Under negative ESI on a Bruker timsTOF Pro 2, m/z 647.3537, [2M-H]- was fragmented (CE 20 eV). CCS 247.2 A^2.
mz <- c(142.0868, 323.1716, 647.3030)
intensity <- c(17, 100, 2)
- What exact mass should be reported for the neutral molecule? 324.1798
- Write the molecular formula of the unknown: C15H24N4O4
- Annotate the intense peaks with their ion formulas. 142.0868 C7H12NO2-
- What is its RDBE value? 6
- What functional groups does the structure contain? carboxylic acid, methoxy, urea, piperidine, pyrazole
- Putative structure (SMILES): COCCn1cc(CNC(=O)N2CCC(C(=O)O)C(C)C2)cn1
